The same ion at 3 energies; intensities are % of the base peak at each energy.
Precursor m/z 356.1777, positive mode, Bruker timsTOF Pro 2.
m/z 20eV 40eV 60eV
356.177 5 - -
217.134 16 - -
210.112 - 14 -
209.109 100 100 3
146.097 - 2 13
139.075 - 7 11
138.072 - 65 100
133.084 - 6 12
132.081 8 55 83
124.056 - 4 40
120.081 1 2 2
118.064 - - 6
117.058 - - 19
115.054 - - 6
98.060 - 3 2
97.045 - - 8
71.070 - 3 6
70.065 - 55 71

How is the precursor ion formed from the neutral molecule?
[M+H]+
Main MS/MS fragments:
209.109 C11H14FN2O+; 146.097 C10H12N+; 124.056 C7H7FN+; 117.058 C8H7N+; 70.065 C4H8N+
So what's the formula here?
C20H22FN3O2
Proposed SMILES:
CC(C(=O)N1CCc2ccccc21)N(C)CC(=O)Nc1cccc(F)c1
